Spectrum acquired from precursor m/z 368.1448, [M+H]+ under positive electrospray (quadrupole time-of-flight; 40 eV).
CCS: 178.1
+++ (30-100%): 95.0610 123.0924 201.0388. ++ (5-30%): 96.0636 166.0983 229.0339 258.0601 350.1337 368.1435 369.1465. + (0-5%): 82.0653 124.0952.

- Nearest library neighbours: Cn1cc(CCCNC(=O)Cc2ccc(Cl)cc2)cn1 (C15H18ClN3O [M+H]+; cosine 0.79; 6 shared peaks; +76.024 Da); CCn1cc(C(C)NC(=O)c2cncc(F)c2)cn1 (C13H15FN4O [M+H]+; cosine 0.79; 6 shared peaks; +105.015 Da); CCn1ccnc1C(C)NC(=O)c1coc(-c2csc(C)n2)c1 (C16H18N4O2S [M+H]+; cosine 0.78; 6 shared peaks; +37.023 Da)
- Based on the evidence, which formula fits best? C15H16F3N7O
- What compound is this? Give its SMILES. Cc1cc(C(=O)NCCCc2cnn(C)c2)n2nc(C(F)(F)F)nc2n1
